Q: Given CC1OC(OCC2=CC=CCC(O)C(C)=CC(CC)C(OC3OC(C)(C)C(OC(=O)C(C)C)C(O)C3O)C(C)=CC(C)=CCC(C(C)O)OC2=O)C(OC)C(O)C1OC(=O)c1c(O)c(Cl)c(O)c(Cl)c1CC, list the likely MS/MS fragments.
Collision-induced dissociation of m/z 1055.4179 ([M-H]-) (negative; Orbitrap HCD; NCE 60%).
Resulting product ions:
strong (>30%): 204.9818 [C8H7Cl2O2-] 186.9716 [C8H5Cl2O-] 158.9406 150.9953 141.0109
